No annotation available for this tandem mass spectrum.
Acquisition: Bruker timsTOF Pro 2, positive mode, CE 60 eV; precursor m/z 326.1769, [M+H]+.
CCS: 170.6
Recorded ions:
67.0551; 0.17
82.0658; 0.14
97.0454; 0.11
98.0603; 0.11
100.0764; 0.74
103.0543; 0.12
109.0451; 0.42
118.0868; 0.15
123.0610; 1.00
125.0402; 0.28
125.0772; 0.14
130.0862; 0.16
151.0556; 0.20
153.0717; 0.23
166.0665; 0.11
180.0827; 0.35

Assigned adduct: [M+H]+. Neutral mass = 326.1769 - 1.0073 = 325.1696 Da.
Taking C17H24FNO4 from the 28 candidates at 10 ppm (+2.1 ppm error, RDBE 6).
My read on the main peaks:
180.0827 C10H11FNO+, loss of C7H14O3
153.0717 C9H10FO+, loss of C8H15NO3
151.0556 C9H8FO+, loss of C8H17NO3
125.0402 C7H6FO+, loss of C10H19NO3
123.0610 C8H8F+, loss of C9H17NO4
109.0451 C7H6F+, loss of C10H19NO4; fluorobenzyl
100.0764 C5H10NO+, loss of C12H15FO3
Bond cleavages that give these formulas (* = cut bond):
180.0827 *CN1CCOc2cccc(F)c2C1
153.0717 *CCOc1cccc(F)c1C*
151.0556 *CCOc1cccc(F)c1C*
109.0451 *Cc1c(*)cccc1F
Formula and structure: C17H24FNO4; OC(COC1CCOCC1)CN1CCOc2cccc(F)c2C1
